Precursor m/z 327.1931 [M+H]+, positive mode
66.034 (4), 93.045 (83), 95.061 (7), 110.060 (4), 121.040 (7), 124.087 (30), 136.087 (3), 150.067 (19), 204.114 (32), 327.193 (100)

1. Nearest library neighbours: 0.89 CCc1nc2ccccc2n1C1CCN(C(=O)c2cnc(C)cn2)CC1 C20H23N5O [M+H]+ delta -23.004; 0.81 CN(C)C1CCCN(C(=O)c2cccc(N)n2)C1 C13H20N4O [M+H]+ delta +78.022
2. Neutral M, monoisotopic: 326.1855
3. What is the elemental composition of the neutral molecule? C17H22N6O
4. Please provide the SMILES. Cc1ccc(N(C)C2CCN(C(=O)c3ccnc(C)n3)CC2)nn1
5. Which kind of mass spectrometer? Bruker timsTOF Pro 2
6. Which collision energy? 20/40/60 eV combined
7. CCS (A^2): 172.4
